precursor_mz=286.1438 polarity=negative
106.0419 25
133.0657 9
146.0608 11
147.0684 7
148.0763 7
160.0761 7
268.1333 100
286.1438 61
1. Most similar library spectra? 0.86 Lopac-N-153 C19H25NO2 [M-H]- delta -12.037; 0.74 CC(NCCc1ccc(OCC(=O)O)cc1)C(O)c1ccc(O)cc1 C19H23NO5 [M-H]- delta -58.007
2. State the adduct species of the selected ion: [M-H]-
3. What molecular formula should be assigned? C17H21NO3
4. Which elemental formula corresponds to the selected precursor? C17H20NO3-
5. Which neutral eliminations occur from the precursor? H2O (water) to 268.1333
6. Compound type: Benzenoids > Benzene and substituted derivatives > Phenethylamines
7. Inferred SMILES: CC(NCCc1ccc(O)cc1)C(O)c1ccc(O)cc1
8. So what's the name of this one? ritodrine
9. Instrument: Orbitrap ID-X
10. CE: merged NCE 20/30/60
